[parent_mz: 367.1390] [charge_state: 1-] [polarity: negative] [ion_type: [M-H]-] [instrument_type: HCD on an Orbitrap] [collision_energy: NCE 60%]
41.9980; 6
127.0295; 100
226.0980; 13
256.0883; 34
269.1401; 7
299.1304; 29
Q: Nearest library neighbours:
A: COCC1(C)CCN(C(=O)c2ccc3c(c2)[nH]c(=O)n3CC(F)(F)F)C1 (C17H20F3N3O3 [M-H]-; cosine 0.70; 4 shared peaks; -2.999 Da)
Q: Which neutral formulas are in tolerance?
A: C17H19F3N4O2 (+0.7 ppm), C10H19F3N10S (-1.1 ppm), C12H22F6N4S (-1.8 ppm), C11H21FN6O7 (+1.9 ppm), C11H24N6O6S (-4.1 ppm); 44 CHNOPSFCl formulas within 5 ppm
Q: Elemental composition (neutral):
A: C17H19F3N4O2
Q: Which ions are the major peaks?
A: 299.1304 C16H16FN4O-, 269.1401 C15H17N4O-, 226.0980 C13H12N3O-, 127.0295 C8H3N2-, 41.9980 CNO-
Q: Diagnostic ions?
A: 41.9980 = cyanate
Q: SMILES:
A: CN1CC=C(CNC(=O)c2ccc3c(c2)[nH]c(=O)n3CC(F)(F)F)CC1
